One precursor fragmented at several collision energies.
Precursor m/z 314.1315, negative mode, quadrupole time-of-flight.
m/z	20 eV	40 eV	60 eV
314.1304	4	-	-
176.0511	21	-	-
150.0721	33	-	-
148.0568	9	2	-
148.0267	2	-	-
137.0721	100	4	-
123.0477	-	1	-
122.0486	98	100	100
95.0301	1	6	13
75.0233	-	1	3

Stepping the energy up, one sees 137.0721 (C7H9N2O-) lose its lead to 122.0486 (C6H6N2O-).
1. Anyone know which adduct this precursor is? [M-H]-
2. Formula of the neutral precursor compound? C17H18FN3O2
3. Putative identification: 3-[(1R,2S)-2-(3-fluorophenyl)cyclopropyl]-1-(6-methoxy-2-methylpyridin-3-yl)urea
4. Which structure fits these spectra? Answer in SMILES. COc1ccc(NC(=O)NC2CC2c2cccc(F)c2)c(C)n1
